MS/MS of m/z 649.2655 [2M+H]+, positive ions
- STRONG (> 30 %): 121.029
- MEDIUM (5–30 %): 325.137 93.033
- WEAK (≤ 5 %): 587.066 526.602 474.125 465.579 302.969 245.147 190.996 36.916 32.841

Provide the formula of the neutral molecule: C16H18F2N2O3
Label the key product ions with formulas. 121.029 C7H5O2+; 93.033 C6H5O+
Detected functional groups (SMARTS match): amide; phenol; benzene ring; piperazine
What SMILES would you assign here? FC(F)C1CC1C(=O)N1CCN(C(=O)c2cccc(O)c2)CC1
What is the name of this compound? 3-{4-[(1S,2S)-2-(difluoromethyl)cyclopropanecarbonyl]piperazine-1-carbonyl}phenol
MS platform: Bruker timsTOF Pro 2
Collision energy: 60 eV
CCS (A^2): 236.0
